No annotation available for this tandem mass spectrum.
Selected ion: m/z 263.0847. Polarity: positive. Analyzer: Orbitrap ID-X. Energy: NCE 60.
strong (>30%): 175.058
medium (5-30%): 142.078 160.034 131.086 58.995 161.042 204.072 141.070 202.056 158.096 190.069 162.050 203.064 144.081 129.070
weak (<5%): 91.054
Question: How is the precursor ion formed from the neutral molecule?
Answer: [M+H]+
Question: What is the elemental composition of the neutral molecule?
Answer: C13H14N2O2S
Question: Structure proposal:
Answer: Cc1ccc(-c2nc(N)sc2CC(=O)O)cc1C
